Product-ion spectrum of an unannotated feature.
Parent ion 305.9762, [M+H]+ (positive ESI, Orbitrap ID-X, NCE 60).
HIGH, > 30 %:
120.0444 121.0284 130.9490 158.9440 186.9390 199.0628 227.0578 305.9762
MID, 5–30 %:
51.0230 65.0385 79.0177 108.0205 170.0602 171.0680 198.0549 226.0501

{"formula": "C13H8BrNO3", "smiles": "Oc1ccc(-c2nc3cc(O)cc(Br)c3o2)cc1"}
